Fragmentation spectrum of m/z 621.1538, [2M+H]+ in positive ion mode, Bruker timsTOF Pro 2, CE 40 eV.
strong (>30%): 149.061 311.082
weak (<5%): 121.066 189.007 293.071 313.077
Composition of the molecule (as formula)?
C12H14N4O4S
Ring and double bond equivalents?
8
Best-matching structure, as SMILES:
CCOc1cccc(C(=O)Nc2nnc(S(C)(=O)=O)[nH]2)c1
